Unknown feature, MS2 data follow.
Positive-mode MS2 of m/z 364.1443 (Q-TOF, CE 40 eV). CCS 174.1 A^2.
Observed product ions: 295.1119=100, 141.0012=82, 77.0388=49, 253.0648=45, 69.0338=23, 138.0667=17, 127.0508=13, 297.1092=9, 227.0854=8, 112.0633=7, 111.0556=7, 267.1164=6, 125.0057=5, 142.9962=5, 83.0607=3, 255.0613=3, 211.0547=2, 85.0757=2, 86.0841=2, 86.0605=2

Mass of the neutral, [M+H]+ basis: 364.1443 - 1.0073 = 363.1370 Da
Accurate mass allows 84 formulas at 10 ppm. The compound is C16H21N5O3S (+1.4 ppm, 9 rings plus double bonds).
Proposed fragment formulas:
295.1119 C14H19N2O3S+, loss of C2H3N3
253.0648 C11H13N2O3S+, loss of C5H9N3
141.0012 C6H5O2S+, loss of C10H17N5O
77.0388 C6H5+, loss of C10H17N5O3S; phenyl
69.0338 C4H5O+, loss of C12H17N5O2S
Explained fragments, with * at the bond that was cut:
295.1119 *CC(C)C(=O)N1CCN(S(=O)(=O)c2ccccc2)CC1
253.0648 *C(=O)N1CCN(S(=O)(=O)c2ccccc2)CC1
141.0012 *S(=O)(=O)c1ccccc1
77.0388 *c1ccccc1
Result: 1-[4-(benzenesulfonyl)piperazin-1-yl]-2-methyl-3-(1H-1,2,4-triazol-1-yl)propan-1-one | C16H21N5O3S | CC(Cn1cncn1)C(=O)N1CCN(S(=O)(=O)c2ccccc2)CC1
